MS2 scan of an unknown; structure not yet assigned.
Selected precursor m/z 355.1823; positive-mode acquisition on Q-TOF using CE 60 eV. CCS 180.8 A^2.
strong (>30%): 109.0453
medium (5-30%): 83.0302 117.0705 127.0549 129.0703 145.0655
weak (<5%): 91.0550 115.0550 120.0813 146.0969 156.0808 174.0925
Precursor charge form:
[M+H]+
Q: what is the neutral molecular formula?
C21H23FN2O2
Which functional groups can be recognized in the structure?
amide; benzene ring; pyrrolidine; aryl fluoride
Compound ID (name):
rac-(3R,4S)-1-[3-(3-fluorophenyl)-2-methylpropanoyl]-4-phenylpyrrolidine-3-carboxamide
2D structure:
CC(Cc1cccc(F)c1)C(=O)N1CC(C(N)=O)C(c2ccccc2)C1
